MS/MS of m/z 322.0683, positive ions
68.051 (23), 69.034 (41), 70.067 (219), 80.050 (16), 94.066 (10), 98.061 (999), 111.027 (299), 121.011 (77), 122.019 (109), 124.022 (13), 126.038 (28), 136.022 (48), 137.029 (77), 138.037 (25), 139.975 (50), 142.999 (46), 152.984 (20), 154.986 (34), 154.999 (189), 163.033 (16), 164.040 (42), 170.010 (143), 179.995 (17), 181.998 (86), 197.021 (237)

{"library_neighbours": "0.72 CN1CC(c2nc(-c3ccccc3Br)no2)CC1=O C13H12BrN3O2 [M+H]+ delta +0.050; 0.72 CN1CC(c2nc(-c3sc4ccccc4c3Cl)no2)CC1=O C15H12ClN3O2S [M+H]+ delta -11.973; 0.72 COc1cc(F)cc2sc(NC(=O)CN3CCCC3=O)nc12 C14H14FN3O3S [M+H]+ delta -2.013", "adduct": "[M+H]+", "neutral_mass": "321.0606", "formula": "C14H15N3O2S2", "diagnostic_ions": "70.067 = pyrrolinium (proline/pyrrolidine immonium)", "smiles": "Cc1ccc(-c2csc(NC(=O)CN3CCCC3=O)n2)s1", "instrument": "Bruker timsTOF Pro 2", "collision_energy": "60 eV", "ccs": "174.1"}
